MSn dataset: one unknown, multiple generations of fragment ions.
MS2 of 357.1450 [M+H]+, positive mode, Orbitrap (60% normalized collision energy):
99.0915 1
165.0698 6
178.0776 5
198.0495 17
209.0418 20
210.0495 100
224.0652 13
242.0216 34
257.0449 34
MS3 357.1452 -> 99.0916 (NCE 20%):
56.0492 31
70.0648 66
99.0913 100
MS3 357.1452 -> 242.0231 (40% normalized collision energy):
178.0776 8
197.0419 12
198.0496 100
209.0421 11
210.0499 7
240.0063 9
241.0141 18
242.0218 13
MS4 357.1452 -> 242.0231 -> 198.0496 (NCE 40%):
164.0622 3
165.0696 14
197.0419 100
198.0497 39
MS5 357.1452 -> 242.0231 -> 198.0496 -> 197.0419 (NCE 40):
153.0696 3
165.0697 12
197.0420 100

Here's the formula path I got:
C20H25N2S2+ -(C15H14S2)-> C5H11N2+
C20H25N2S2+ -(C6H15N2)-> C14H10S2+ -(CS)-> C13H10S+ -(H)-> C13H9S+
1. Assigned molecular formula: C20H24N2S2
2. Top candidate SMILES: N1(C2Cc3ccccc3Sc3ccc(SC)cc32)CCN(C)CC1
